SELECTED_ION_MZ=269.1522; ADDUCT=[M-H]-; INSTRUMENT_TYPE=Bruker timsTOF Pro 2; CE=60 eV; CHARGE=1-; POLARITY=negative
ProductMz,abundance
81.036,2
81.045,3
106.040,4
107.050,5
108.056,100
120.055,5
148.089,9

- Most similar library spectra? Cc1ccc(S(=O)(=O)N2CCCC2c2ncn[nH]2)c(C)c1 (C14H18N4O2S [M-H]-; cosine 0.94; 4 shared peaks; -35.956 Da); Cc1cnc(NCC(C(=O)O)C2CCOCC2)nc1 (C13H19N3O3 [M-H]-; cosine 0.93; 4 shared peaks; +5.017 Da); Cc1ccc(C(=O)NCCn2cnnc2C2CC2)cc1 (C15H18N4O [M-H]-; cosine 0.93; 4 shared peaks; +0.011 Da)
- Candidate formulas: C16H21F3 (-0.2 ppm), C14H18N6 (+0.7 ppm), C13H23ClN4 (-6.1 ppm), C11H24F2N2OS (+6.4 ppm), C7H23N6O3P (+9.4 ppm); 13 CHNOPSFCl formulas within 10 ppm
- Which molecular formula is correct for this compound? C14H18N6
- Fragment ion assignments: 148.089 C8H10N3-, 120.055 C6H6N3-, 108.056 C5H6N3-
- Tentative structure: C1CC(c2nnc[nH]2)CN1c1cc(C)nc(C2CC2)n1
